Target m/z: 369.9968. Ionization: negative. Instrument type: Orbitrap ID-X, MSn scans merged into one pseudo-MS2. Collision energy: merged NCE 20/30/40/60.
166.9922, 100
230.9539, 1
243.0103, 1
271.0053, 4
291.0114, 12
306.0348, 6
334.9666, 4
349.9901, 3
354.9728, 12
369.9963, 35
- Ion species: [M-H]-
- Predicted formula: C13H7F6NO3S
- Determine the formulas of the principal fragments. 354.9728 C12H3F6NO3S-; 334.9666 C12H2F5NO3S-
- Putative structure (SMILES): COc1ccc(NS(=O)(=O)c2c(F)c(F)c(F)c(F)c2F)cc1F
- What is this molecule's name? Batabulin
